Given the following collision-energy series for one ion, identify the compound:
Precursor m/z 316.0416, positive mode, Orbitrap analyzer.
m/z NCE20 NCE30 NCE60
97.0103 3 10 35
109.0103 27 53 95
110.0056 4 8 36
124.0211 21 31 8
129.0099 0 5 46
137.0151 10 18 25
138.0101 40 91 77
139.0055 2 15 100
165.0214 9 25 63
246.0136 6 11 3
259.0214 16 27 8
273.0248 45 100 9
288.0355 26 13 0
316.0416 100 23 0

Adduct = [M+H]+
Fragments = 246.0136 C13H9ClNS+; 124.0211 C6H6NS+; 109.0103 C6H5S+
Formula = C14H10ClN5S
Smiles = Clc1ccc(C2C=C(c3cccs3)Nc3nnnn32)cc1
